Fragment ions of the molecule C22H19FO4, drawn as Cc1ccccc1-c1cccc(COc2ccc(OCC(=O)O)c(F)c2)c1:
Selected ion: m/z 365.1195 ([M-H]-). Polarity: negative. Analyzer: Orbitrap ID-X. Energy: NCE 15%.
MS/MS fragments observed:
**30-100%** 123.0081,126.0116,136.0159,164.0108,345.1112,365.1174
**5-30%** 108.0210,139.0195,163.0030,287.1064,317.1162
**0-5%** 184.0168
